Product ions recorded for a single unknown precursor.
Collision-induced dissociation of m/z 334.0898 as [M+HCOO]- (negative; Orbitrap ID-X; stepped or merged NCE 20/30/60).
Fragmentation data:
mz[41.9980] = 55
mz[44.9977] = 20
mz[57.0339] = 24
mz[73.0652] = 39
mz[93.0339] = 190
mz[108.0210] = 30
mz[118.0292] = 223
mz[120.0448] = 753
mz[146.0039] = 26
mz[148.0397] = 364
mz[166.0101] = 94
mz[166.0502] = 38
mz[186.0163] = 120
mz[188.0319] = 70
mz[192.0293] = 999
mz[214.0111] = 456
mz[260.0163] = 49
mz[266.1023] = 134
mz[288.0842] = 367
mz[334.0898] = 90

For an [M+HCOO]- ion, the uncharged species has mass 334.0898 - 44.9982 = 289.0916 Da.
Filtering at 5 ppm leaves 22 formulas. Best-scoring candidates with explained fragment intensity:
C16H13F2NO2 +0.6 ppm, 70%
C9H13F2N7S -1.8 ppm, 72%
C6H11F4N7O2 +1.9 ppm, 62%
C11H11N7O3 -2.6 ppm, 80%
C13H14F3NO3 -3.4 ppm, 96%
We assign C13H14F3NO3, which fits the MS/MS peaks best (-3.4 ppm; RDBE = 6).
Product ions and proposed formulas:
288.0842 C13H13F3NO3-, loss of formic acid from the adduct (CH2O2)
166.0502 C8H8NO3-, loss of C6H7F3O2
166.0101 C8H2F2NO-, loss of C6H13FO4
148.0397 C8H6NO2-, loss of C6H9F3O3
120.0448 C7H6NO-, loss of C7H9F3O4
118.0292 C7H4NO-, loss of C7H11F3O4
73.0652 C4H9O-, loss of C10H6F3NO4
41.9980 CNO-, loss of C13H15F3O4; cyanate
We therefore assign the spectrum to CC(C)(C)OC(=O)Nc1cc(C=O)cc(C(F)(F)F)c1, a compound of formula C13H14F3NO3.
